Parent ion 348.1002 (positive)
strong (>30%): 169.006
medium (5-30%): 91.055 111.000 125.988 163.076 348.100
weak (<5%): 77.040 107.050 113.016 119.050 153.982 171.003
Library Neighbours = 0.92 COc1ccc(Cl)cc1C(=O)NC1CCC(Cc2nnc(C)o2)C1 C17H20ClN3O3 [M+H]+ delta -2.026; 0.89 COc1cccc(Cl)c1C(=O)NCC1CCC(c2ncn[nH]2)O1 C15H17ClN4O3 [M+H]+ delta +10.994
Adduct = [M+H]+
Candidate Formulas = C18H18ClNO4 (+1.4 ppm), C11H15ClF5N5 (-2.0 ppm), C12H10F5N7 (+3.3 ppm), C10H22ClN3O6S (+3.3 ppm), C14H22NO5PS (-7.8 ppm); 85 CHNOPSFCl formulas within 10 ppm
Formula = C18H18ClNO4
Precursor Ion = C18H19ClNO4+
Diagnostic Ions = 91.055 = benzyl/tropylium
Groups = amide, methoxy, benzene ring, aryl chloride
Smiles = C(=O)(NCCc1ccc2c(c1)OCCO2)c1cc(Cl)ccc1OC
Instrument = Bruker timsTOF Pro 2
Collision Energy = stepped 20/40/60 eV
Ccs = 176.0
